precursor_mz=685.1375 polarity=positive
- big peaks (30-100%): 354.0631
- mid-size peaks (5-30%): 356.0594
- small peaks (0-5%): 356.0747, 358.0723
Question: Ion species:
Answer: [2M+Na]+
Question: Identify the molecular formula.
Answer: C14H13N5O3S
Question: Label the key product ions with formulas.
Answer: 354.0631 C14H13N5NaO3S+
Question: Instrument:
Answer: Bruker timsTOF Pro 2
Question: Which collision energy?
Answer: stepped 20/40/60 eV
Question: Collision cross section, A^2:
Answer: 260.4
